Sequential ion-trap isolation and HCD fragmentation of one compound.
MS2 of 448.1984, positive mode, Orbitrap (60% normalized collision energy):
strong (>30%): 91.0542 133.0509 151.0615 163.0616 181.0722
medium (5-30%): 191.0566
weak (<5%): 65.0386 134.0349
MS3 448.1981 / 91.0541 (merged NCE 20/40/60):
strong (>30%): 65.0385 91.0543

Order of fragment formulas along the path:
C24H26N5O4+, minus C17H19N5O4 gives C7H7+
adduct	[M+H]+
formula	C24H25N5O4
smiles	C(C(O)c1cccc(OC)c1)N(Cc1ccccc1)C(=O)Cn1cnc2c(cnn2C)c1=O
